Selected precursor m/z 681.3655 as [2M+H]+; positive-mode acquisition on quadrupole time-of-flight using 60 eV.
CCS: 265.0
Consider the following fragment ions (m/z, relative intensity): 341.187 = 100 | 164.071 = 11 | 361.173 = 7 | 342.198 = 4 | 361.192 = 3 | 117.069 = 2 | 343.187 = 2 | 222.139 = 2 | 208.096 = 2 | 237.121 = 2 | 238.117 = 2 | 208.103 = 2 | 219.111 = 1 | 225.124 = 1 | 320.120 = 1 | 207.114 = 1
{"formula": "C20H24N2O3", "precursor_ion": "C40H49N4O6+", "groups": "amide; benzene ring; pyridine; morpholine", "smiles": "CC(C)c1cc(C(=O)N2CCOC(Cc3ccccc3)C2)cc(O)n1"}
